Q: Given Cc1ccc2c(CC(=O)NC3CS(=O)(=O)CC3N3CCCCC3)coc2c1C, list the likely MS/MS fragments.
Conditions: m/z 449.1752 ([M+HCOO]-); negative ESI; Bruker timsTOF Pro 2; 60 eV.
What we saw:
{"moz": [228.1034, 185.0601, 78.9856, 254.1239, 63.9625, 254.1175, 84.0458, 242.1215, 147.0808, 202.0884, 186.0928, 242.1176, 94.0296, 174.0600, 270.1135, 186.0888], "int": [1000, 602, 201, 187, 97, 95, 93, 89, 85, 84, 68, 65, 60, 55, 35, 32]}
CCS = 201.2
